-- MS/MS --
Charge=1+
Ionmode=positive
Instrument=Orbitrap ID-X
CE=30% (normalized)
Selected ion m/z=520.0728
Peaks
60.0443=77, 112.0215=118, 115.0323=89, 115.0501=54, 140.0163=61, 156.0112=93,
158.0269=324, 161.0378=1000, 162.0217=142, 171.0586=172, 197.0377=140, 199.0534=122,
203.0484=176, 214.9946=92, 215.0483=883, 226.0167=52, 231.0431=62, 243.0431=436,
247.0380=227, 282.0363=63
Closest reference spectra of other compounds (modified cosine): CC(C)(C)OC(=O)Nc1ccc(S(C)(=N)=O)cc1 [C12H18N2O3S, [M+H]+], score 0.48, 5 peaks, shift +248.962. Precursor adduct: [M+H]+. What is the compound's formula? C16H21N7O7S3. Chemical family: Organoheterocyclic compounds > Lactams > Beta lactams. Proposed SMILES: COC1(NC(=O)CSCC(N)C(=O)O)C(=O)N2C(C(=O)O)=C(CSc3nnnn3C)CSC21. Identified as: Cefminox.
